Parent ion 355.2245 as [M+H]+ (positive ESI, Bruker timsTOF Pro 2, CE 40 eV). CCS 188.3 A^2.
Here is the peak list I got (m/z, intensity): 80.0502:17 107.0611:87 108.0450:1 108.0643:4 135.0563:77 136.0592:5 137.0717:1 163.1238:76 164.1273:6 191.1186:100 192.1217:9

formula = C19H26N6O
smiles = CC(C)Cn1ncc(C(=O)N2CCN(c3cccnn3)CC2)c1C1CC1
